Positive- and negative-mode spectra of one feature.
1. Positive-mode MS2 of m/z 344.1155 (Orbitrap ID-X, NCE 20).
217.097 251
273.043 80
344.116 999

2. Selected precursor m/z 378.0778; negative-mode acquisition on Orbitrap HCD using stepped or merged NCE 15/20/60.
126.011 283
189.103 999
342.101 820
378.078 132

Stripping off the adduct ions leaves 343.1082 from 344.1155 as [M+H]+, 343.1084 from 378.0778 as [M+Cl]-.
- Chemical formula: C18H18ClN3O2
- Interpreted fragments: from the [M+H]+ precursor, 273.043 C14H10ClN2O2+, 217.097 C12H13N2O2+
- Can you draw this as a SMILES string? O=C(Nc1ccc(C(=O)N2CCCC2)cc1)Nc1cccc(Cl)c1
